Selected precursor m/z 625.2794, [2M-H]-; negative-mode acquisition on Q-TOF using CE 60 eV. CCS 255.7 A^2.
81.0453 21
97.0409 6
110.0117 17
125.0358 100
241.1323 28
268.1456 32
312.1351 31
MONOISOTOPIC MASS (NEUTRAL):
313.1426
Top-ranked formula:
C17H19N3O3
Annotated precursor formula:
C34H37N6O6-
Which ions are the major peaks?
312.1351 C17H18N3O3-; 268.1456 C16H18N3O-; 125.0358 C5H5N2O2-; 97.0409 C4H5N2O-; 81.0453 C4H5N2-
Canonical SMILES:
Cn1nc(C(=O)O)cc1C(=O)NC1CC(C)(c2ccccc2)C1
Title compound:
1-methyl-5-[(3-methyl-3-phenylcyclobutyl)carbamoyl]-1H-pyrazole-3-carboxylic acid
